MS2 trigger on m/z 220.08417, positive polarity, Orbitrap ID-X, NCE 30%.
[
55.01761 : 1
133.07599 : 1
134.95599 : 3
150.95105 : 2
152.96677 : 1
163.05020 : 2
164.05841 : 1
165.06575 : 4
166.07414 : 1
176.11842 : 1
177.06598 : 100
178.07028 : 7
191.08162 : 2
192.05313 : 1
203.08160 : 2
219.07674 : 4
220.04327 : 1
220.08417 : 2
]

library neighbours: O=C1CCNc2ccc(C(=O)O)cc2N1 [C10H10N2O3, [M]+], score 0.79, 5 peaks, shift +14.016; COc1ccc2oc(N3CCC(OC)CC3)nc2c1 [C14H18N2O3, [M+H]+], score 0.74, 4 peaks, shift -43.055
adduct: [M]+
neutral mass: 220.0848
formula: C11H12N2O3
smiles: CN1CCC(=O)Nc2cc(C(=O)O)ccc21
